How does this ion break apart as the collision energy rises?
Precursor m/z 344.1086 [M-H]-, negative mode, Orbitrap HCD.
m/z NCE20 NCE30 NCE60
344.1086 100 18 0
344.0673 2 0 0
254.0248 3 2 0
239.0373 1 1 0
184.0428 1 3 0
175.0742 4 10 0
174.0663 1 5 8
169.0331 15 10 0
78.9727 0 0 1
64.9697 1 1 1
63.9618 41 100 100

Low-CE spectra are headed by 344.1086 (C17H18N3O3S-); high-CE spectra are headed by 63.9618 (O2S-).
{"formula": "C17H19N3O3S", "smiles": "Cc1cccc(CS(=O)(=O)NCc2ccc(-c3ccnn3C)o2)c1"}
